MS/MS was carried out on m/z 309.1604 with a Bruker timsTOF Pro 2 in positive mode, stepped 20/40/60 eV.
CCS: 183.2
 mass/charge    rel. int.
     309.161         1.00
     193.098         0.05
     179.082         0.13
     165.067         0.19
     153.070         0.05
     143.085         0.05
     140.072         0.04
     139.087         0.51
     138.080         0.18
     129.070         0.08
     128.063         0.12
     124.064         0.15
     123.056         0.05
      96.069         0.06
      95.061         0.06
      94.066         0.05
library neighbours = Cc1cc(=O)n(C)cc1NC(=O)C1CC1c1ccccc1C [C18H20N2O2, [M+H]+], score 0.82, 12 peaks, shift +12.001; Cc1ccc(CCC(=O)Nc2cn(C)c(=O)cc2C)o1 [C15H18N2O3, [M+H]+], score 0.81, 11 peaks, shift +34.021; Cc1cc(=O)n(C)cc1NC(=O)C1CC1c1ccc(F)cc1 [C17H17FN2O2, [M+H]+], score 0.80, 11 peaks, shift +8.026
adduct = [M+H]+
formula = C19H20N2O2
name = N-(1,4-dimethyl-6-oxo-1,6-dihydropyridin-3-yl)-2',3'-dihydrospiro[cyclopropane-1,1'-indene]-3-carboxamide
smiles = Cc1cc(=O)n(C)cc1NC(=O)C1CC12CCc1ccccc12
